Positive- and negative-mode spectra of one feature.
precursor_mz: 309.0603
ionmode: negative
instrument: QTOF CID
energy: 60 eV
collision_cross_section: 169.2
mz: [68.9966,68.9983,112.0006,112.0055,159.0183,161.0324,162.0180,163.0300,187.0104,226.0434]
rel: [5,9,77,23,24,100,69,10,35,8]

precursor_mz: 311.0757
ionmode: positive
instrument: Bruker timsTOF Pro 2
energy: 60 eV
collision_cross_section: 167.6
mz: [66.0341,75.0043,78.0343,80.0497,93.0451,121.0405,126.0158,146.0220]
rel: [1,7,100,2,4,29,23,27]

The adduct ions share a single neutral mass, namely 310.0676 from 309.0603 as [M-H]-, 310.0684 from 311.0757 as [M+H]+.
Candidate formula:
C13H9F3N4O2
Which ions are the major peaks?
from the [M-H]- precursor, 161.0324 C6H4F3N2-, 159.0183 C6H2F3N2-, 68.9966 CF3-
Give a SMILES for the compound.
O=C(Nc1cc(C(F)(F)F)ccn1)c1ccc(C(N)=O)cn1
